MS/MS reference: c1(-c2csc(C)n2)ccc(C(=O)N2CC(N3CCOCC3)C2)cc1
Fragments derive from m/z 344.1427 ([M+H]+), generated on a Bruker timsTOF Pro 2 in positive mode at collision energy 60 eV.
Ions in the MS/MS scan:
m/z = 202.033, 176.035, 174.038, 173.030, 159.014, 147.027, 133.011, 130.064, 100.075, 89.039
I(rel) = 18, 5, 100, 8, 10, 7, 29, 3, 4, 29
Ion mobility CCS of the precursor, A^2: 190.3
